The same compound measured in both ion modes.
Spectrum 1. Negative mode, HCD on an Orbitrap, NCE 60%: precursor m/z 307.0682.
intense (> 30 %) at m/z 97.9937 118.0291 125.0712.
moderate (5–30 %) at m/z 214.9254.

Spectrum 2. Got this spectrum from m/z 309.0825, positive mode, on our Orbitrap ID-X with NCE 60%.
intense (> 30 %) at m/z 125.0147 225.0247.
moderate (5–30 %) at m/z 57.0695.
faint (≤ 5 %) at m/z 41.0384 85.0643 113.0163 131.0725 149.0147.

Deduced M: 308.0755 from 307.0682 as [M-H]-, 308.0752 from 309.0825 as [M+H]+.
Formula: C15H17ClN2OS
Fragments: from the [M+H]+ precursor, 225.0247 C10H10ClN2S+, 125.0147 C7H6Cl+, 57.0695 C4H9+
Smiles: CCCCC(=O)Nc1ncc(Cc2ccccc2Cl)s1
